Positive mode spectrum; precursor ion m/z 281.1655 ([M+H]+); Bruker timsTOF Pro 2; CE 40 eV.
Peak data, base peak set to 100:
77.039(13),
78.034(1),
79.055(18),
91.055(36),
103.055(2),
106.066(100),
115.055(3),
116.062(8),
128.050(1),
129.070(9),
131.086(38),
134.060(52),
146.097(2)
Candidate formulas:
C15H21FN2O2 (-1.7 ppm), C18H20N2O (+2.4 ppm), C10H24N4O3S (+4.7 ppm), C13H26FO3P (-7.6 ppm); 14 CHNOPSFCl formulas within 10 ppm
Suggest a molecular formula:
C18H20N2O
What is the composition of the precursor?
C18H21N2O+
Which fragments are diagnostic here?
91.055 = benzyl/tropylium, 77.039 = phenyl
What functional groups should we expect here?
amide, aniline nitrogen, benzene ring, pyrrolidine
Proposed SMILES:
CNc1cccc(C(=O)N2CCC(c3ccccc3)C2)c1
